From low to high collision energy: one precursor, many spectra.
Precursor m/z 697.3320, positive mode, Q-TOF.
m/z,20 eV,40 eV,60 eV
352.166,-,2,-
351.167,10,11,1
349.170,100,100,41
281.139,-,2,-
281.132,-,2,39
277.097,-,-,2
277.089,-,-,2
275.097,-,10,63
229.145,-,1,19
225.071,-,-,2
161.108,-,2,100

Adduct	[2M+H]+
Formula	C17H24N4O2S
Smiles	CC(C)(C)S(=O)(=O)c1ccc(N2CCC(n3ccnc3)CC2)cn1
